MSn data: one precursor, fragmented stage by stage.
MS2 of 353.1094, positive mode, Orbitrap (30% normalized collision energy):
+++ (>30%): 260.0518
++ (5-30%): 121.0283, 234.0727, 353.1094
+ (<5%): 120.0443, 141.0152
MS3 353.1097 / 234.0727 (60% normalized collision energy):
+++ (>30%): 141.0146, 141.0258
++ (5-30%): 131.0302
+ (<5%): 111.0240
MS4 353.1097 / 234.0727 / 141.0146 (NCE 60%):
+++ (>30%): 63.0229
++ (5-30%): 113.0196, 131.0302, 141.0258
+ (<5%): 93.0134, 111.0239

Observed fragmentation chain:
C20H15F2N2O2+, minus C7H5NO gives C13H10F2NO+, minus C6H7N gives C7H3F2O+
{"adduct": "[M+H]+", "formula": "C20H14F2N2O2", "smiles": "O=C(Nc1ccccc1)c1ccc(NC(=O)c2cc(F)ccc2F)cc1"}
